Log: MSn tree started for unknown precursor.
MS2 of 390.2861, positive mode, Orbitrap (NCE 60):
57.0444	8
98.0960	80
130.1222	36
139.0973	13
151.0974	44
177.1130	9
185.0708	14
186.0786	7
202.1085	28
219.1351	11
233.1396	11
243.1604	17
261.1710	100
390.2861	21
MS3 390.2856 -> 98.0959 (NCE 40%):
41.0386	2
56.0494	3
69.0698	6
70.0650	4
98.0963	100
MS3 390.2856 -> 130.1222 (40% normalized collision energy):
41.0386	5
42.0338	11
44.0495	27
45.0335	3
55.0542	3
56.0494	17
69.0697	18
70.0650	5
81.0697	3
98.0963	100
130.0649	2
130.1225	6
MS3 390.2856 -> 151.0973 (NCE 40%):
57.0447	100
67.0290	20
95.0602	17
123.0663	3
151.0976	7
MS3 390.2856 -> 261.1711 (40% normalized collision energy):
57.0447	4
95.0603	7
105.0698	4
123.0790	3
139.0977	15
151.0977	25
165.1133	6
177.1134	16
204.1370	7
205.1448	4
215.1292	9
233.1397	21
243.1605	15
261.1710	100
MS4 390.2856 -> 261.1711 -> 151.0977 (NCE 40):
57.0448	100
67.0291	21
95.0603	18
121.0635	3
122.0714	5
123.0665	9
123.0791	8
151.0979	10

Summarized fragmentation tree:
C21H36N5O2+ -(C15H24N4O2)-> C6H12N+
C21H36N5O2+ -(C14H20N4O)-> C7H16NO+
C21H36N5O2+ -(C14H25NO2)-> C7H11N4+
C21H36N5O2+ -(C7H15NO)-> C14H21N4O+ -(C7H10O)-> C7H11N4+
adduct: [M+H]+
formula: C21H35N5O2
smiles: CCNc1cc(N2CCC(CCC(=O)N3CCC(COC)CC3)CC2)ncn1
name: 3-{1-[6-(ETHYLAMINO)PYRIMIDIN-4-YL]PIPERIDIN-4-YL}-1-[4-(METHOXYMETHYL)PIPERIDIN-1-YL]PROPAN-1-ONE
